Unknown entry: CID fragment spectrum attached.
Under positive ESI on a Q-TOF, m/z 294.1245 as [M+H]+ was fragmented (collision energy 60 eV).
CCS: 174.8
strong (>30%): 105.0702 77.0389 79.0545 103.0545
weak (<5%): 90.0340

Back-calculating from [M+H]+, 294.1245 - 1.0073 yields a neutral mass of 293.1172 Da.
Within 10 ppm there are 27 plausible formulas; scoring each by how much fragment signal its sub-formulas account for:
C10H15N9S +0.4 ppm, 100%
C17H15N3O2 +2.7 ppm, 100%
C12H16ClN7 +5.6 ppm, 100%
Coverage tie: C17H15N3O2 and C10H15N9S. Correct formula C17H15N3O2, mass error +2.7 ppm, RDBE 12.
Can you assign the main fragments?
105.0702 C8H9+, loss of C9H7N3O2
103.0545 C8H7+, loss of C9H9N3O2
79.0545 C6H7+, loss of C11H9N3O2
77.0389 C6H5+, loss of C11H11N3O2; phenyl
Confirmed: Cc1cccc(CNC(=O)c2nc3ccccc3c(=O)[nH]2)c1 (C17H15N3O2).
